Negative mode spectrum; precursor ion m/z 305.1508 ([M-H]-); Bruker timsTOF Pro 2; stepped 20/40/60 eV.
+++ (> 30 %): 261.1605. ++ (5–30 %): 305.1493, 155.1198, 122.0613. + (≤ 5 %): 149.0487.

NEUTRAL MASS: 306.1580
FRAGMENTS: 261.1605 C15H21N2O2-; 155.1198 C8H15N2O-; 122.0613 C7H8NO-
FORMULA: C16H22N2O4
SMILES: CC1(C)CCN(CC(=O)N2CCc3occc3C2C(=O)O)C1
